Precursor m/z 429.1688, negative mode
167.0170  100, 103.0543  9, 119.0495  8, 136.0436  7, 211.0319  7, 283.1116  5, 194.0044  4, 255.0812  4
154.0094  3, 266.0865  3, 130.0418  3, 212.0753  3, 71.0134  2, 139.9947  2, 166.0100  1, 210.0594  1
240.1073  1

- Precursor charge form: [M+HCOO]-
- Best-fit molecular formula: C18H28N2O5S
- Unsaturation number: 6
- Which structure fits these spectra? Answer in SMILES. CCN(CC)S(=O)(=O)c1ccc(CCC(=O)NCC2(O)CCOC2)cc1
- Compound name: 3-[4-(diethylsulfamoyl)phenyl]-N-[(3-hydroxyoxolan-3-yl)methyl]propanamide
- Instrument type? Bruker timsTOF Pro 2
- Energy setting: 60 eV
- Collision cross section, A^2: 190.9
